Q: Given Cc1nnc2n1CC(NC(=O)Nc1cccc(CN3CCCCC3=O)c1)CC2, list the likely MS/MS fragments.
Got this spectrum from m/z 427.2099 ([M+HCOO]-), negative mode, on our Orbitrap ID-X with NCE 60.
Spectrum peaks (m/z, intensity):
-----
41.9981 | 5
44.9977 | 4
98.0607 | 12
151.0985 | 5
185.1080 | 6
201.1029 | 3
203.1186 | 100
-----
